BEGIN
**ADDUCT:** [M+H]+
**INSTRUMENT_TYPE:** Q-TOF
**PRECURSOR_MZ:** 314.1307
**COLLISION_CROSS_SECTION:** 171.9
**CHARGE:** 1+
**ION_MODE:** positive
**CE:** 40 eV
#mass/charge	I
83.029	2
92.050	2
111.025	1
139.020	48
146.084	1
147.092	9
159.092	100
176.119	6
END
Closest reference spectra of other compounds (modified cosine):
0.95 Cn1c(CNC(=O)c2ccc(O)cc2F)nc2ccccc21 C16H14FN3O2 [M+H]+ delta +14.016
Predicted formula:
C17H16FN3O2
Top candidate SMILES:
Cc1cccn2cc(CCNC(=O)c3ccc(O)cc3F)nc12
Exam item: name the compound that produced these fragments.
2-fluoro-4-hydroxy-N-(2-{8-methylimidazo[1,2-a]pyridin-2-yl}ethyl)benzamide
